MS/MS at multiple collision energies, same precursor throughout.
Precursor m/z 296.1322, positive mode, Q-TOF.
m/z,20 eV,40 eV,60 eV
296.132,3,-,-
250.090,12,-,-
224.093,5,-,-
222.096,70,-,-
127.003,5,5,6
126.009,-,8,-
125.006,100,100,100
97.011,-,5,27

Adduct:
[M+H]+
Annotated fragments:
250.090 C13H16NO2S+; 222.096 C12H16NOS+; 125.006 C6H5OS+; 97.011 C5H5S+
What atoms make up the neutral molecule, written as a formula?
C15H21NO3S
Structure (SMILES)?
CCOC(=O)C1(NC(=O)c2sccc2C)CCCCC1
